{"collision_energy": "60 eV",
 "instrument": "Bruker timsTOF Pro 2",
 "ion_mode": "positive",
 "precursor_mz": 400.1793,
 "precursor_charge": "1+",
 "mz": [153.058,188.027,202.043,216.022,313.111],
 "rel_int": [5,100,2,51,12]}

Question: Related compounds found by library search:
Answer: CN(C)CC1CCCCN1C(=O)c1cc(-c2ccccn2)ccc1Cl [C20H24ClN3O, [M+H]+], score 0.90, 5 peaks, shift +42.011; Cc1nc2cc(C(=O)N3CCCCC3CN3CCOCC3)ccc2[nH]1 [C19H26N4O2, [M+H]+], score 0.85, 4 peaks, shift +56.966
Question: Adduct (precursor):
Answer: [M+H]+
Question: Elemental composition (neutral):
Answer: C22H26ClN3O2
Question: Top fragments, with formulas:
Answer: 313.111 C18H18ClN2O+, 216.022 C12H7ClNO+, 188.027 C11H7ClN+, 153.058 C11H7N+
Question: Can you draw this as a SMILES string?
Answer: O=C(c1cc(-c2ccccn2)ccc1Cl)N1CCCCC1CN1CCOCC1
